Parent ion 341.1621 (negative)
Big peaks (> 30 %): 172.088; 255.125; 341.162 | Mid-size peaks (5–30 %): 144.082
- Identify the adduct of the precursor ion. [M-H]-
- Which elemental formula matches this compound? C18H22N4O3
- Annotate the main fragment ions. 255.125 C14H15N4O-, 172.088 C10H10N3-
- Structure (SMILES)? Cc1ccc(-n2nnc(C(=O)N(CC(C)C(=O)O)C3CC3)c2C)cc1
- Instrument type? Bruker timsTOF Pro 2
- Which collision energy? 20 eV
- Collision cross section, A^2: 185.4
